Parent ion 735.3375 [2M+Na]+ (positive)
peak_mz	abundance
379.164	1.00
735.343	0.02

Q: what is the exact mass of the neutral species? 356.1736
Neutral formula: C20H24N2O4
Formula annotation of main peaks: 379.164 C20H24N2NaO4+
Which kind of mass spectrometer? Bruker timsTOF Pro 2
Collision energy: 20 eV
Collision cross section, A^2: 271.7
